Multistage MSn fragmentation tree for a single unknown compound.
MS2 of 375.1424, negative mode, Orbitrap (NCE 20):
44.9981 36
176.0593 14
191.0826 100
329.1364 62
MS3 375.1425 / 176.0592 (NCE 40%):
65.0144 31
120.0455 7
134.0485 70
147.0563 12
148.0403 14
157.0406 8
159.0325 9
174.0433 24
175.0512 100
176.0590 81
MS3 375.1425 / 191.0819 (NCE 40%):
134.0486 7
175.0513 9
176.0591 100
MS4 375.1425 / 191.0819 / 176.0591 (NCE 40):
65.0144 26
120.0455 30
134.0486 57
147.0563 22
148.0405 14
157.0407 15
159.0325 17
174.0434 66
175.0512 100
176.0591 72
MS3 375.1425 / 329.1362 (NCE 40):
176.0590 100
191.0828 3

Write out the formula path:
C16H19N6O5-, minus C7H11N4O3 gives C9H8N2O2-
C16H19N6O5-, minus C6H8N4O3 gives C10H11N2O2-, minus CH3 gives C9H8N2O2-
C16H19N6O5-, minus CH2O2 gives C15H17N6O3-
- Note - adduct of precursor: [M+HCOO]-
- What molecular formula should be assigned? C15H18N6O3
- Putative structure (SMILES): COc1cc2c(cc1NC(=O)NCc1cnn(C)n1)NC(=O)CC2
